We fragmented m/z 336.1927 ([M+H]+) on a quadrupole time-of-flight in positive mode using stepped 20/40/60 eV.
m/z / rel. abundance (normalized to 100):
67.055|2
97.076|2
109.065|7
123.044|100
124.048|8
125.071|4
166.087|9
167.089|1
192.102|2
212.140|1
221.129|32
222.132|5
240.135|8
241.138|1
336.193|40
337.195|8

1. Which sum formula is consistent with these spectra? C17H25N3O4
2. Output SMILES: Cc1cc(C)c(C(=O)N2CCN(CC(=O)N3CCOCC3)CC2)o1
